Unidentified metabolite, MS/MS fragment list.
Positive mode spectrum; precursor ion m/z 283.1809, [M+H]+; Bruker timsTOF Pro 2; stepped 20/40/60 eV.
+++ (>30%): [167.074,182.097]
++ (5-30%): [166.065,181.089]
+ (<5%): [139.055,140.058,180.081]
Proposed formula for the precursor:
C18H23N2O+
What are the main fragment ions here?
182.097 C13H12N+, 181.089 C13H11N+, 180.081 C13H10N+, 167.074 C12H9N+, 166.065 C12H8N+
The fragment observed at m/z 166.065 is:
C12H8N+
Q: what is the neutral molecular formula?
C18H22N2O
Determine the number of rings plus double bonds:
9
Annotation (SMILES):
Cc1ccc(C(NCC2(O)CCC2)c2ccccn2)cc1
